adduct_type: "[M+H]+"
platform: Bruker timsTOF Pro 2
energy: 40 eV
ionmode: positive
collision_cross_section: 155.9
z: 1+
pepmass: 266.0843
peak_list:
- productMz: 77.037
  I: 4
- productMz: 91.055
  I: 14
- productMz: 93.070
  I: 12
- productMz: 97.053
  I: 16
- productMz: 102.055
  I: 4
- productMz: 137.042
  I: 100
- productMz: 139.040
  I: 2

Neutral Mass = 265.0773
Formula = C13H15NO3S
Fragments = 137.042 C8H9S+; 102.055 C4H8NO2+; 97.053 C5H7NO+; 93.070 C7H9+; 91.055 C7H7+
Diagnostic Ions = 77.037 = phenyl
Smiles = C1(NC(=O)CSc2ccccc2C)(C(=O)O)CC1
